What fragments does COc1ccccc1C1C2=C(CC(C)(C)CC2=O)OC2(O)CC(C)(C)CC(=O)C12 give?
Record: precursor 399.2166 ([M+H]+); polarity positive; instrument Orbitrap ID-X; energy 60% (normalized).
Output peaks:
43.018 4
55.054 4
59.049 6
79.054 4
83.049 30
85.028 8
85.064 5
97.028 8
105.069 6
107.049 68
123.080 5
129.069 4
133.064 8
141.091 100
157.064 5
159.080 7
161.059 13
175.075 4
181.064 4
203.070 8
